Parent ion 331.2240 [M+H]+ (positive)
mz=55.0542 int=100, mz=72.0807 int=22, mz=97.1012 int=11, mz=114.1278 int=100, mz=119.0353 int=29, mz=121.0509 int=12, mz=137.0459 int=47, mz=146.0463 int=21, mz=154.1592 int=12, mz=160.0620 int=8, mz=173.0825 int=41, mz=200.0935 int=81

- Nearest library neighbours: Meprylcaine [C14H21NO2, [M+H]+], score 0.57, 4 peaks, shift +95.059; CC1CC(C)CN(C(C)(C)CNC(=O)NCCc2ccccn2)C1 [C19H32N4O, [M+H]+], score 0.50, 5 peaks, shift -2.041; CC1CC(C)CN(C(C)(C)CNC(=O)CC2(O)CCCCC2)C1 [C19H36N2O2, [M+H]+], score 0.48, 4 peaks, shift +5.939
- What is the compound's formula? C17H26N6O
- Major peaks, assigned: 200.0935 C10H10N5+; 119.0353 C5H3N4+; 114.1278 C7H16N+; 72.0807 C4H10N+; 55.0542 C4H7+
- Putative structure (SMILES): CC1CC(C)CN(C(C)(C)CNC(=O)c2ncnc3nc[nH]c23)C1
- Instrument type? Orbitrap ID-X
- Which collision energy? NCE 60
